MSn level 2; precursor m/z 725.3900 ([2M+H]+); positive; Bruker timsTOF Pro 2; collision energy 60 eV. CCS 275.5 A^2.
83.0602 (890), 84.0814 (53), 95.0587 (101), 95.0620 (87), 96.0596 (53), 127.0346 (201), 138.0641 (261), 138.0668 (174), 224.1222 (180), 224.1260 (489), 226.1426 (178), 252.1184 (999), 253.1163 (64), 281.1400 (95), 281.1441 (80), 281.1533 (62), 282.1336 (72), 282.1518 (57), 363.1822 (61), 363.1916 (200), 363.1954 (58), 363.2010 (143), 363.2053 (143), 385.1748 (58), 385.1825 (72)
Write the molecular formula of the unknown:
C19H24F2N4O
Substructure-indicative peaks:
84.0814 = tetrahydropyridinium (piperidine type)
Best-matching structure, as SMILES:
Cn1cc(CNC(=O)N2CCC(CCc3ccc(F)cc3F)CC2)cn1
So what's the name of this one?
4-[2-(2,4-difluorophenyl)ethyl]-N-[(1-methyl-1H-pyrazol-4-yl)methyl]piperidine-1-carboxamide
